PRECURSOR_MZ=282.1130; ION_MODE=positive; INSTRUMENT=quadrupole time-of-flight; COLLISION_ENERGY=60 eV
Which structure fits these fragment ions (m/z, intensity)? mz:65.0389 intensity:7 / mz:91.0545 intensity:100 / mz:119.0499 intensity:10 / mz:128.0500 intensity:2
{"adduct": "[M+H]+", "candidate_formulas": "C17H15NO3 (+1.9 ppm), C9H20ClN5OS (-7.1 ppm), C7H16ClF4N5 (+9.6 ppm); 27 CHNOPSFCl formulas within 10 ppm", "formula": "C17H15NO3", "fragments": "119.0499 C8H7O+, 91.0545 C7H7+", "groups": "carboxylic acid, amide, benzene ring", "name": "1-(2-methylbenzoyl)-2,3-dihydro-1H-indole-5-carboxylic acid", "smiles": "Cc1ccccc1C(=O)N1CCc2cc(C(=O)O)ccc21"}
